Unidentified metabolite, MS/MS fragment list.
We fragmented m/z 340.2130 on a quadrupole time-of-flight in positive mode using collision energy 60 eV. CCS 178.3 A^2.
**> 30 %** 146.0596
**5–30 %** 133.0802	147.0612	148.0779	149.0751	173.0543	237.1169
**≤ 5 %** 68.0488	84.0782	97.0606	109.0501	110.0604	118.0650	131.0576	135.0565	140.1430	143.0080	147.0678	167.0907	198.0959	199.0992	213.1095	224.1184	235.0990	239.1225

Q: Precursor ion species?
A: [M+H]+
Q: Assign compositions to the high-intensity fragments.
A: 224.1184 C14H14N3+, 199.0992 C11H11N4+, 110.0604 C6H8NO+
Q: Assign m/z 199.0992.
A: C11H11N4+
Q: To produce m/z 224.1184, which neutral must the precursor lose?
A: C5H12N2O
Q: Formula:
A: C19H25N5O
Q: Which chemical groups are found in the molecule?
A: methoxy; tertiary amine; aniline nitrogen; pyridine; pyrrolidine; pyrimidine
Q: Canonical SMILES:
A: COCCN1CCC(Nc2nc(-c3cccnc3)nc3c2CCC3)C1
